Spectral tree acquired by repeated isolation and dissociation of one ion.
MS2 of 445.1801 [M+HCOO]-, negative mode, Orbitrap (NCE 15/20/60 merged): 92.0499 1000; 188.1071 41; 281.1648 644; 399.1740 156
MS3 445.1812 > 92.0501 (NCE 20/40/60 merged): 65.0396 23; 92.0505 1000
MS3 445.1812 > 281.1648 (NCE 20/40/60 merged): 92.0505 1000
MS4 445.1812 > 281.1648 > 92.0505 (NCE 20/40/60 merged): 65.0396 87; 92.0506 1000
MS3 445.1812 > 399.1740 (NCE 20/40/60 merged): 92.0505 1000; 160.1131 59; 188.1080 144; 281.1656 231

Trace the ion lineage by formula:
C23H29N2O5S- -(C17H23NO5S)-> C6H6N-
C23H29N2O5S- -(C5H8O4S)-> C18H21N2O- -(C12H15NO)-> C6H6N-
C23H29N2O5S- -(CH2O2)-> C22H27N2O3S-
Formula	C22H28N2O3S
Smiles	CC(C)(C)c1ccc(CN(C(=O)Nc2ccccc2)C2CCS(=O)(=O)C2)cc1
